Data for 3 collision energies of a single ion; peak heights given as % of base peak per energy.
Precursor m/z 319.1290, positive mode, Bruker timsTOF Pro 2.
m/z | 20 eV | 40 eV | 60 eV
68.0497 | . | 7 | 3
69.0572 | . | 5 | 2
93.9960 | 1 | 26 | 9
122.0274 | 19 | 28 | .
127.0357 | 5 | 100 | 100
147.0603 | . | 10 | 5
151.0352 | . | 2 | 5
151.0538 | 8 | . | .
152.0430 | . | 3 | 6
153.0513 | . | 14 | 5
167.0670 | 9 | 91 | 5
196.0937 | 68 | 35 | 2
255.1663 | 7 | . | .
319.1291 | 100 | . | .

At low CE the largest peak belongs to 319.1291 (C14H21F2N2O2S+); by high CE, 127.0357 (C7H5F2+) is largest.
Question: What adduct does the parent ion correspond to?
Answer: [M+H]+
Question: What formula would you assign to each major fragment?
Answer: 196.0937 C11H12F2N+, 167.0670 C10H9F2+, 153.0513 C9H7F2+, 127.0357 C7H5F2+, 122.0274 C3H8NO2S+, 93.9960 CH4NO2S+
Question: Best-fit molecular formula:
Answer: C14H20F2N2O2S
Question: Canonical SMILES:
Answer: CCN(C)S(=O)(=O)N1CCCC(c2cc(F)ccc2F)C1
